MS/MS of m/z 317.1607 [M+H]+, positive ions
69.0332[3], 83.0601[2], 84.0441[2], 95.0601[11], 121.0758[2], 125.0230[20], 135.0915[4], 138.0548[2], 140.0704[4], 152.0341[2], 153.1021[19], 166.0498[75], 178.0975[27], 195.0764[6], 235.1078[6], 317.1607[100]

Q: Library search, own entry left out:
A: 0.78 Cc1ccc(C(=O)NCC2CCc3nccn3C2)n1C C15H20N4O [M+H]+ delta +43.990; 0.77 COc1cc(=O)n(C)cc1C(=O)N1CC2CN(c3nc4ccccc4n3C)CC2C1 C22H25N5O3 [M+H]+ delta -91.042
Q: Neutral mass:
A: 316.1535
Q: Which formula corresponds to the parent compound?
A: C16H20N4O3
Q: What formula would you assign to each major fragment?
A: 235.1078 C12H15N2O3+, 195.0764 C9H11N2O3+, 178.0975 C9H12N3O+, 166.0498 C8H8NO3+, 153.1021 C8H13N2O+, 140.0704 C7H10NO2+, 135.0915 C8H11N2+, 95.0601 C5H7N2+
Q: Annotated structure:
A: COc1cc(=O)n(C)cc1C(=O)N1CC(Cn2cc(C)cn2)C1
Q: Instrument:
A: Orbitrap ID-X
Q: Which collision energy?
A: stepped or merged NCE 20/45/60
